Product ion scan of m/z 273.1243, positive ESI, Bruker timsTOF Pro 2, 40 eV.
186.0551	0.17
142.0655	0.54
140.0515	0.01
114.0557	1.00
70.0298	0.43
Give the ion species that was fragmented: [M+H]+. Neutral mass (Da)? 272.1161. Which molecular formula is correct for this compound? C15H16N2O3. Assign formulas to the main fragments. 186.0551 C11H8NO2+; 142.0655 C10H8N+; 114.0557 C5H8NO2+; 70.0298 C3H4NO+. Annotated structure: Cc1ccc2cccc(OC(=O)N3CCOCC3)c2n1.
